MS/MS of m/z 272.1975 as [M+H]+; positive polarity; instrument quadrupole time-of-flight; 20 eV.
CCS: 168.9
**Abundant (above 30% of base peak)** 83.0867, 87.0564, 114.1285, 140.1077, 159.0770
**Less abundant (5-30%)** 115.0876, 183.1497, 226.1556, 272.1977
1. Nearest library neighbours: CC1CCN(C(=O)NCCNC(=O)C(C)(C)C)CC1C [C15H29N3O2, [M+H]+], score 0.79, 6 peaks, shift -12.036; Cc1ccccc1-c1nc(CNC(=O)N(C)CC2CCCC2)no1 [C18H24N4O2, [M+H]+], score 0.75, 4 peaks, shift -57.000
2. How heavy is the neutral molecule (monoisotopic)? 271.1896
3. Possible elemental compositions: C13H25N3O3 (+2.3 ppm), C11H22FN7 (-6.8 ppm), C13H25F4N (-7.7 ppm)
4. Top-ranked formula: C13H25N3O3
5. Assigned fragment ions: 226.1556 C11H20N3O2+; 183.1497 C10H19N2O+; 159.0770 C6H11N2O3+; 140.1077 C8H14NO+; 115.0876 C5H11N2O+; 114.1285 C7H16N+; 87.0564 C3H7N2O+; 83.0867 C6H11+
6. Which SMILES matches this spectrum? CCOC(=O)NCCNC(=O)N(C)CC1CCCC1
